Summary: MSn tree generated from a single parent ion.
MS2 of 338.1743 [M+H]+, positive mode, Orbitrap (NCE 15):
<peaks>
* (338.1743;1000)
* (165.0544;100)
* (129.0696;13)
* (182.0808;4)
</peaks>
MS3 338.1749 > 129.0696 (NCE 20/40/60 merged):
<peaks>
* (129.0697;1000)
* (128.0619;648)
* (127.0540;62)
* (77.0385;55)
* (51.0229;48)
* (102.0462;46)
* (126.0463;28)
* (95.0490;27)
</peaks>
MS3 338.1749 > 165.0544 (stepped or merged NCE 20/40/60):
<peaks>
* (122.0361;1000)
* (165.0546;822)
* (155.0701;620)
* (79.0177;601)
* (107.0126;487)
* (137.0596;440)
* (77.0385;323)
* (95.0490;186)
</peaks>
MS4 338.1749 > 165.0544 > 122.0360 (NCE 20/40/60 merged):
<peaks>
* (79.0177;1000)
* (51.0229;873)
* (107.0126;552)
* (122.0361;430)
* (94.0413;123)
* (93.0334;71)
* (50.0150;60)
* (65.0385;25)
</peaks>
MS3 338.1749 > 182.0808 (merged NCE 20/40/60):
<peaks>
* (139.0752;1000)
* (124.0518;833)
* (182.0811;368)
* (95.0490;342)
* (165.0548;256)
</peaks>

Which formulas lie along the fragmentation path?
C21H24NO3+ -(C11H15NO3)-> C10H9+
C21H24NO3+ -(C12H15N)-> C9H9O3+ -(C2H3O)-> C7H6O2+
C21H24NO3+ -(C12H12)-> C9H12NO3+
What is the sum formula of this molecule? C21H23NO3
What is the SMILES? COc1cc(OC)cc(C(=O)N2CC3(CC(c4ccccc4)C3)C2)c1
